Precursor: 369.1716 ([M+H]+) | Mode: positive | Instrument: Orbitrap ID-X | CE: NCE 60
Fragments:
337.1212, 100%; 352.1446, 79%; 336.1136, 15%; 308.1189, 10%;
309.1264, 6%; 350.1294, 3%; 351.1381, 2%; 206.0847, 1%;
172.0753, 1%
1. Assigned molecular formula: C23H20N4O
2. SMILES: Cc1ccc(Nc2c(C(N)=O)cnc3cc(-c4ccncc4)ccc23)cc1C
3. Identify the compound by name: cFMS Receptor Inhibitor II
